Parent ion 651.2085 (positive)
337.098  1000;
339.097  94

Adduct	[2M+Na]+
Formula	C17H18N2O2S
Rdbe	10
Instrument	Bruker timsTOF Pro 2
Collision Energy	20 eV
Ccs	252.0
